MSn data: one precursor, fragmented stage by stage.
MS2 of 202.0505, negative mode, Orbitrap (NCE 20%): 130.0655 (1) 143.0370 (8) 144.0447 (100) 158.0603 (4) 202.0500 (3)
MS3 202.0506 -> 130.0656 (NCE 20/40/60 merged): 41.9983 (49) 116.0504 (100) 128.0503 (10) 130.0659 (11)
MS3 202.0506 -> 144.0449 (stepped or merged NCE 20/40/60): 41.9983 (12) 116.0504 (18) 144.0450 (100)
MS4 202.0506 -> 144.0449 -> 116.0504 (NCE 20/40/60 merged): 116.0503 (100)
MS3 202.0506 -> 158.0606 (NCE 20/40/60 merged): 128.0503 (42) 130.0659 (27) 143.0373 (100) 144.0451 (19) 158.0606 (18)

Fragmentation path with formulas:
C11H8NO3- -(C2O3)-> C9H8N-
C11H8NO3- -(C2H2O2)-> C9H6NO- -(CO)-> C8H6N-
C11H8NO3- -(CO2)-> C10H8NO-
Name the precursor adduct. [M-H]-
What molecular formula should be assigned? C11H9NO3
Which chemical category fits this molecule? Organoheterocyclic compounds > Quinolines and derivatives
In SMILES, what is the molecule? n1c(OC)cc(C(=O)O)c2ccccc12
